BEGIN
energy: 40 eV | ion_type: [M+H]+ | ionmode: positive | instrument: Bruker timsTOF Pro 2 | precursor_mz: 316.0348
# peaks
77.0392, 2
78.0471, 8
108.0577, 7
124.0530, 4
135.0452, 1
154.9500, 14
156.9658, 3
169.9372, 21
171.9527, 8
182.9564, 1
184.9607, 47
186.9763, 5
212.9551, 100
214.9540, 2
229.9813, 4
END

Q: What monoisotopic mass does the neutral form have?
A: 315.0270
Q: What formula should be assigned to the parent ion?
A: C13H16BrFNO2+
Q: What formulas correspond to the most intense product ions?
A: 229.9813 C8H9BrNO2+, 212.9551 C8H6BrO2+
Q: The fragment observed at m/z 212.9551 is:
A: C8H6BrO2+
Q: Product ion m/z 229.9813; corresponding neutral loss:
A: C5H7F
Q: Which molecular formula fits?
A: C13H15BrFNO2
Q: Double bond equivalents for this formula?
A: 6
Q: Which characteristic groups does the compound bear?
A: amide, methoxy, benzene ring, aryl bromide
Q: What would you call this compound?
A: 2-bromo-N-[(1R,2S)-2-fluorocyclopentyl]-5-methoxybenzamide
Q: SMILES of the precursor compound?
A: COc1ccc(Br)c(C(=O)NC2CCCC2F)c1
